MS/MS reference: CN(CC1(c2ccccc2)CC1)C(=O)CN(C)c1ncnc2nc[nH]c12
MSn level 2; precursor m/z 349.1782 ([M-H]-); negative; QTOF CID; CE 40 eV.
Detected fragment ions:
117.0197	5	C5HN4-
118.0279	18
119.0360	2	C5H3N4-
132.0435	2
133.0515	5	C6H5N4-
144.0313	2	C6H2N5-
145.0389	13
146.0468	9	C6H4N5-
160.0626	100	C7H6N5-
173.0340	53	C7H3N5O-
188.0574	20	C8H6N5O-
349.1781	5	C19H21N6O-
Collision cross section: 183.0
